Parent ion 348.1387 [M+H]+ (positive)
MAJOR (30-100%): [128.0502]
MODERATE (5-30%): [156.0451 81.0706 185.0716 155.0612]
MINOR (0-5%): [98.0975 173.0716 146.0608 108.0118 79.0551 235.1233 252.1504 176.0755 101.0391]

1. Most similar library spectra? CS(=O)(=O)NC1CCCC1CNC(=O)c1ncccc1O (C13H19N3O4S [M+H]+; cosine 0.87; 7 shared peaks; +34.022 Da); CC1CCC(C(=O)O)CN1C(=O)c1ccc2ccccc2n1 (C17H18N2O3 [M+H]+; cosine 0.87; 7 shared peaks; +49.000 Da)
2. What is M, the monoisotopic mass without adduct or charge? 347.1304
3. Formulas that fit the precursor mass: C17H21N3O3S (+3.1 ppm), C16H23ClFNO4 (+4.2 ppm), C14H25N3O3S2 (-6.7 ppm), C10H26N3O6PS (+9.9 ppm), C14H23Cl2N5O (+10.0 ppm); 72 CHNOPSFCl formulas within 10 ppm
4. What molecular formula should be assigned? C17H21N3O3S
5. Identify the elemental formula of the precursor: C17H22N3O3S+
6. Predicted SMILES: CS(=O)(=O)NC1CCCC1CNC(=O)c1nccc2ccccc12
7. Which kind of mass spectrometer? Bruker timsTOF Pro 2
8. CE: 40 eV
9. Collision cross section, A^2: 176.0
